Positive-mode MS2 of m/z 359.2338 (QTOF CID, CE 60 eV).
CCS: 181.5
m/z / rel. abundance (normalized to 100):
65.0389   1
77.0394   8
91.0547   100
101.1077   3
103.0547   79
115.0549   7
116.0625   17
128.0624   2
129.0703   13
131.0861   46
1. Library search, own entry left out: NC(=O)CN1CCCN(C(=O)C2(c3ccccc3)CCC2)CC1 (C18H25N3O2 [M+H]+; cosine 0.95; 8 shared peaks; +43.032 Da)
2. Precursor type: [M+H]+
3. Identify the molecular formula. C21H30N2O3
4. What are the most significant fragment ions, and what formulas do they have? 131.0861 C10H11+; 103.0547 C8H7+; 91.0547 C7H7+
5. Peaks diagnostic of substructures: 77.0394 = phenyl
6. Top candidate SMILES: CC(C)COC(=O)N1CCCN(C(=O)C2(c3ccccc3)CCC2)CC1
